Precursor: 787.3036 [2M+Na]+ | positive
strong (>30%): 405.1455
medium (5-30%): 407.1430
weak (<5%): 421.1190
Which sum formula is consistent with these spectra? C18H26N2O5S
Major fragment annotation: 405.1455 C18H26N2NaO5S+
Instrument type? Bruker timsTOF Pro 2
Collision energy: 40 eV
Collision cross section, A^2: 274.7
